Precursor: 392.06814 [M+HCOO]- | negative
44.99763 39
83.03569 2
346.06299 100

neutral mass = 347.0705
formula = C16H15Cl2N5
smiles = Clc1cccc(Cl)c1CNc1ccc(CNc2ncn[nH]2)cc1
instrument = Orbitrap ID-X
collision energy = 20% (normalized)
